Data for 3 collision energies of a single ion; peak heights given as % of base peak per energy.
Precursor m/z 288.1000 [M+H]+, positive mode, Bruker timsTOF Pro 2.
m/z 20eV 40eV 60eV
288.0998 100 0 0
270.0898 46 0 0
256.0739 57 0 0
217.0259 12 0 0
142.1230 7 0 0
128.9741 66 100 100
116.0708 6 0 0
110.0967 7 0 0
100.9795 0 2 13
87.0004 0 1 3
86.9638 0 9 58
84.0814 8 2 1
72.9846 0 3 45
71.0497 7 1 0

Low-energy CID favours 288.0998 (C13H19ClNO4+), whereas high-energy CID favours 128.9741 (C5H2ClO2+).
Fragments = 270.0898 C13H17ClNO3+, 256.0739 C12H15ClNO3+, 217.0259 C9H10ClO4+, 128.9741 C5H2ClO2+, 100.9795 C4H2ClO+, 72.9846 C3H2Cl+
Formula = C13H18ClNO4
Smiles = COCC1CN(C(=O)c2ccoc2Cl)CC(C)(C)O1
